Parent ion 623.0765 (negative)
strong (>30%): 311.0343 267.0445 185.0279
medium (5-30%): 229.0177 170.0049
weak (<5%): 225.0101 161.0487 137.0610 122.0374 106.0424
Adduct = [2M-H]-
Formula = C12H12N2O6S
Rdbe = 8
Smiles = COc1ccc(S(=O)(=O)Nc2cnoc2)cc1CC(=O)O
Instrument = Bruker timsTOF Pro 2
Collision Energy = stepped 20/40/60 eV
Ccs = 219.4
